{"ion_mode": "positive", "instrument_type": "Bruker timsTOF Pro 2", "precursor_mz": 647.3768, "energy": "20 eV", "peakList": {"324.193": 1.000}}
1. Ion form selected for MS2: [2M+H]+
2. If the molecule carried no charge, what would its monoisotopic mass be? 323.1845
3. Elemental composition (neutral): C16H25N3O4
4. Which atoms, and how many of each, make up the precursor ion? C32H51N6O8+
